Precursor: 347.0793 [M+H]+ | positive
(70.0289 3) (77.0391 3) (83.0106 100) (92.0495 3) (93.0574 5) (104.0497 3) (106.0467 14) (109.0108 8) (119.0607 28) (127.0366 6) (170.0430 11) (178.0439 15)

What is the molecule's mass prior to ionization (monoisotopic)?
346.0711
Formula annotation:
C13H13F3N4O2S
rdbe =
8
Structure, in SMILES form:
O=C(NCCSc1ncn(-c2ccccc2)n1)OCC(F)(F)F
Instrument:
Bruker timsTOF Pro 2
Collision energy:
60 eV
CCS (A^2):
174.0
